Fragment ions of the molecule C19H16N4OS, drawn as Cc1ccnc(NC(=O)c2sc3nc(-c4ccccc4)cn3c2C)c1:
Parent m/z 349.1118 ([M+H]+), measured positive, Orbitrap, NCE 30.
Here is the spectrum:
s, > 30 % | 215.0636 [C12H11N2S+]
m, 5–30 % | 349.1111 [C19H17N4OS+], 135.0549 [C7H7N2O+], 241.0428 [C13H9N2OS+], 173.0708
w, ≤ 5 % | 331.1007 [C19H15N4S+], 174.0785
